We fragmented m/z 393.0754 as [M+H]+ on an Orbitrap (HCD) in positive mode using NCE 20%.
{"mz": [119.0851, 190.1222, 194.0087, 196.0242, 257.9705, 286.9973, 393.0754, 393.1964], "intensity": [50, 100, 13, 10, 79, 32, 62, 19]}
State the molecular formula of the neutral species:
C18H20N2O2S3
Any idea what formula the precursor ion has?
C18H21N2O2S3+
Fragmentation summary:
286.9973 C10H11N2O2S3+, 257.9705 C9H8NO2S3+, 119.0851 C9H11+
Groups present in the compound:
sulfonamide; benzene ring; thiophene; thiazole
Give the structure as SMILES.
Cc1ccc(C)c(CNS(=O)(=O)c2cc(-c3csc(C)n3)sc2C)c1
